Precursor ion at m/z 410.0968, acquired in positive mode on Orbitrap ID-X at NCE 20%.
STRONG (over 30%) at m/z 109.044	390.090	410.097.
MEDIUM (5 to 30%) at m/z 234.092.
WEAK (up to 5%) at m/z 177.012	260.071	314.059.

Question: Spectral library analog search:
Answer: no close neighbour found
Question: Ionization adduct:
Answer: [M+H]+
Question: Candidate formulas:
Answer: C21H16FN3O3S (-0.3 ppm), C11H22F2N3O7PS (+2.7 ppm), C16H11F4N7O2 (-3.7 ppm); 101 CHNOPSFCl formulas within 5 ppm
Question: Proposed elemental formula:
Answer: C21H16FN3O3S
Question: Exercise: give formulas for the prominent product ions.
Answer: 390.090 C21H16N3O3S+, 234.092 C13H13FNO2+, 109.044 C7H6F+
Question: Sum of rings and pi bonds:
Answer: 15
Question: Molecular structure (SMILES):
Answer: Cn1cc(OCc2ccc(F)cc2)c(=O)cc1C(=O)Nc1nc2ccccc2s1
